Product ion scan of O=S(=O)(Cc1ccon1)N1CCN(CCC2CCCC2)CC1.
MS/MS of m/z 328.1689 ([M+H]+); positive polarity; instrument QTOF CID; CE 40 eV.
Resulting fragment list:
        MZ  rel. int.        ion
--------------------------------
    85.076          2    C4H9N2+
    87.092          3   C4H11N2+
    99.092        100   C5H11N2+
   126.129          5    C8H16N+
   138.128          9    C9H16N+
   140.144         22    C9H18N+
   181.170          6  C11H21N2+
   183.186         48  C11H23N2+
   328.169          6 C15H26N3O3S+
